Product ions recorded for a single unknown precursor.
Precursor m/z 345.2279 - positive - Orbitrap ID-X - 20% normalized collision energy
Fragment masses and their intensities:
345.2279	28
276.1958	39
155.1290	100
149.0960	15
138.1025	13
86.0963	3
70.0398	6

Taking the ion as [M+H]+, the neutral mass is 345.2279 - 1.0073 = 344.2206 Da.
Taking C19H28N4O2 from the 12 candidates at 5 ppm (-1.8 ppm error, RDBE 8).
Main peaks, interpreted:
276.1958 C17H26NO2+, loss of C2H3N3
155.1290 C7H15N4+, loss of C12H14O2
149.0960 C10H13O+, loss of C9H16N4O
138.1025 C7H12N3+, loss of C12H17NO2
70.0398 C2H4N3+, loss of C17H25NO2
Fragmentation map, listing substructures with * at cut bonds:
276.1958 *CC(NC(=O)CCc1ccc(OCCC)cc1)C(C)C
155.1290 *NC(Cn1nccn1)C(C)C
149.0960 *Cc1ccc(OCCC)cc1
138.1025 *C(Cn1nccn1)C(C)C
Formula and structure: C19H28N4O2; CCCOc1ccc(CCC(=O)NC(Cn2nccn2)C(C)C)cc1
